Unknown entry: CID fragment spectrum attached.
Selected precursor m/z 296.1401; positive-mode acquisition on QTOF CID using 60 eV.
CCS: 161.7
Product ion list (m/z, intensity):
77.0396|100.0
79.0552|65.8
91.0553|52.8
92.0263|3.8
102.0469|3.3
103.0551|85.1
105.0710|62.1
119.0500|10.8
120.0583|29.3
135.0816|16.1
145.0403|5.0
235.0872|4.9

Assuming [M+H]+, subtracting the adduct gives 296.1401 - 1.0073 = 295.1328 Da for the neutral.
Elemental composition C17H17N3O2 (+2.5 ppm, RDBE 11), picked from 23 formulas within 10 ppm.
The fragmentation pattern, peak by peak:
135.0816 C9H11O+, loss of C8H7N3O
119.0500 C8H7O+, loss of C9H11N3O
105.0710 C8H9+, loss of C9H9N3O2
103.0551 C8H7+, loss of C9H11N3O2
91.0553 C7H7+, loss of C10H11N3O2; benzyl/tropylium
79.0552 C6H7+, loss of C11H11N3O2
77.0396 C6H5+, loss of C11H13N3O2; phenyl
Structural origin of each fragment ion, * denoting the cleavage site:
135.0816 *CCc1ccc(OC)cc1
119.0500 *Cc1ccc(OC)cc1
105.0710 *CCc1ccc(*)cc1
103.0551 *CCc1ccc(*)cc1
With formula C17H17N3O2, the structure that explains the spectrum is COc1ccc(CCNc2nc3ccccc3c(=O)[nH]2)cc1.
